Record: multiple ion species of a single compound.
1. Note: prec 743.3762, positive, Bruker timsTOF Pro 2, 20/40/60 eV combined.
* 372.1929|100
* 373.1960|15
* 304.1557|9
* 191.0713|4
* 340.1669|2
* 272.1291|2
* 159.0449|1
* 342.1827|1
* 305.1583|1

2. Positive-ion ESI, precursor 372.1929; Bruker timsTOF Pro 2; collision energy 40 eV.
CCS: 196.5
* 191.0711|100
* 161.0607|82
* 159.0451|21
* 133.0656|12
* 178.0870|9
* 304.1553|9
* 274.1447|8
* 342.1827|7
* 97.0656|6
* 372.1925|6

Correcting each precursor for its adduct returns 371.1845 from 743.3762 as [2M+H]+, 371.1856 from 372.1929 as [M+H]+.
{"formula": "C20H25N3O4", "fragments": "from the [M+H]+ precursor, 191.0711 C11H11O3+, 178.0870 C10H12NO2+, 161.0607 C10H9O2+, 159.0451 C10H7O2+, 133.0656 C9H9O+", "smiles": "COC1(c2cccc(C(=O)NC3CC(Cn4ccnc4)CC3O)c2)COC1"}
